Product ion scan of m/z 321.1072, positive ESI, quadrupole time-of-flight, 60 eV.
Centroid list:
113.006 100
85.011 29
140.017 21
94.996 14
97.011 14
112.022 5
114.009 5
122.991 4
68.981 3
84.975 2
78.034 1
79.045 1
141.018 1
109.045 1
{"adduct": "[M+H]+", "formula": "C16H17FN2O2S", "name": "5-{[2-(3-fluorophenyl)morpholin-4-yl]methyl}thiophene-3-carboxamide", "smiles": "NC(=O)c1csc(CN2CCOC(c3cccc(F)c3)C2)c1"}
